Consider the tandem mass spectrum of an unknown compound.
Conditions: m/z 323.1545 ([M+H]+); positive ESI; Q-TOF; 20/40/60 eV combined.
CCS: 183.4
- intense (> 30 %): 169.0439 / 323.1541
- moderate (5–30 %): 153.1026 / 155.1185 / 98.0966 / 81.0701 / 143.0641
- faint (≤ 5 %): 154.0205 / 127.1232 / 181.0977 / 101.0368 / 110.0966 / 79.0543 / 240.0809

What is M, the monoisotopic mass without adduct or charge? 322.1463. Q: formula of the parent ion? C15H23N4O2S+. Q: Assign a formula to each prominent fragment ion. 169.0439 C7H9N2OS+, 155.1185 C8H15N2O+, 153.1026 C8H13N2O+. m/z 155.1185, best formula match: C8H15N2O+. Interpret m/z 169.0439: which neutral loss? C8H14N2O. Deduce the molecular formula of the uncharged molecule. C15H22N4O2S. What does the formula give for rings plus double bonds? 7. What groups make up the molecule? lactam, urea, piperazine, thiazole. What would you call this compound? N-(4-ethyl-5-methyl-1,3-thiazol-2-yl)-3-oxo-decahydroquinoxaline-1-carboxamide. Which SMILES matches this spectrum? Cc1sc(NC(=O)N2CC(=O)NC3CCCCC32)nc1CC.
